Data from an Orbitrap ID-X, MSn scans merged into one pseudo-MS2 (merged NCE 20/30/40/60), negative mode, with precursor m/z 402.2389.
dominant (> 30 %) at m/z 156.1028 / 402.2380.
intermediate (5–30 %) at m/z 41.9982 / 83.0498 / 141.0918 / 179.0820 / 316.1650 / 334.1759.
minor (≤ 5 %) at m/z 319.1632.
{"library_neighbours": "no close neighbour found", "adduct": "[M-H]-", "candidate_formulas": "C20H35F2N3OS (-1.8 ppm), C22H36ClF2NO (+2.1 ppm), C22H33N3O4 (-2.3 ppm); 22 CHNOPSFCl formulas within 5 ppm", "formula": "C22H33N3O4", "diagnostic_ions": "41.9982 = cyanate", "smiles": "O=C(CCc1ccc(CNC(C(=O)OC2CCCC2)C2CCCCC2)cn1)NO", "name": "HDAC-IN-3"}
